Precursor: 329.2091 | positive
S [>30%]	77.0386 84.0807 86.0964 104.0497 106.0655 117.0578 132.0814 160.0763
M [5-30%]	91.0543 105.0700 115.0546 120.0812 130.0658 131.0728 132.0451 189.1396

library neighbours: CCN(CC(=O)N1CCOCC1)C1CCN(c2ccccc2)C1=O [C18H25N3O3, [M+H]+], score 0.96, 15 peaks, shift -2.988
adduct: [M+H]+
formula: C17H24N6O
fragments: 106.0655 C7H8N+; 104.0497 C7H6N+; 86.0964 C5H12N+
smiles: CCCn1nnnc1CN(CC)C1CCN(c2ccccc2)C1=O
instrument: Bruker timsTOF Pro 2
collision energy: 60 eV
ccs: 180.8
